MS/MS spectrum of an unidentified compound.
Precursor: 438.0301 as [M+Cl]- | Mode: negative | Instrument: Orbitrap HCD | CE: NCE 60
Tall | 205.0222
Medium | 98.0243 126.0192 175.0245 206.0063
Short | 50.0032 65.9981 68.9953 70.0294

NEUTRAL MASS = 403.0603
PRECURSOR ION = C13H11ClF6N3O5-
FORMULA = C13H11F6N3O5
RDBE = 7
SMILES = CC(O)(CNC(=O)C(F)(F)F)C(=O)Nc1ccc([N+](=O)[O-])c(C(F)(F)F)c1
NAME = Topilutamide
